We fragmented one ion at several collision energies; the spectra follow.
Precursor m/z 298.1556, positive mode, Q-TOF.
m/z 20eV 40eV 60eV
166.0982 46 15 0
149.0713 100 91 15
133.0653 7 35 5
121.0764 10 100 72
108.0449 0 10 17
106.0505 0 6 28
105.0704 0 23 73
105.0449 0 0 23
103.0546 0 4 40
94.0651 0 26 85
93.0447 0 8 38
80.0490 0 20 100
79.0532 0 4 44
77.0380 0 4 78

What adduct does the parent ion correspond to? [M+H]+. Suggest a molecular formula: C17H19N3O2. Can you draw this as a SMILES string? C1c2ccccc2C(NC(=O)c2cn(C)nc2C2CC2)C1O. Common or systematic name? 3-cyclopropyl-N-[(1S,2R)-2-hydroxy-2,3-dihydro-1H-inden-1-yl]-1-methyl-1H-pyrazole-4-carboxamide.
